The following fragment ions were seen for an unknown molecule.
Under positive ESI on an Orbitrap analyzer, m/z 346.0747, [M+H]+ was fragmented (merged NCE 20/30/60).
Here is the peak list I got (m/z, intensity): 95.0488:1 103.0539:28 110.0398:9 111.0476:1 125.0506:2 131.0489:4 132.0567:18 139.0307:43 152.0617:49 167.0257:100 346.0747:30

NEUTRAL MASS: 345.0680
PRECURSOR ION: C17H14ClFN3O2+
FRAGMENTS: 167.0257 C9H8ClO+; 152.0617 C7H7FN3+; 139.0307 C8H8Cl+; 131.0489 C9H7O+; 103.0539 C8H7+
FORMULA: C17H13ClFN3O2
RDBE: 12
GROUPS: amide, benzene ring, pyrazole, aryl fluoride, aryl chloride
SMILES: O=C(Nc1n[nH]c2ccc(F)cc12)C1CCOc2ccc(Cl)cc21
